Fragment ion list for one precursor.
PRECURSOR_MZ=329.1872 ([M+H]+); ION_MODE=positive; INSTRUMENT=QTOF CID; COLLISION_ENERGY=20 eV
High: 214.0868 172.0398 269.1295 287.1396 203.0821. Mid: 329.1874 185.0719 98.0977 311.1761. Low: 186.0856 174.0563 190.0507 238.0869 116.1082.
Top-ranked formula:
C19H24N2O3
Top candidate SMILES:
CCCOc1nc2ccccc2cc1C(=O)N(C)CC1CC(O)C1
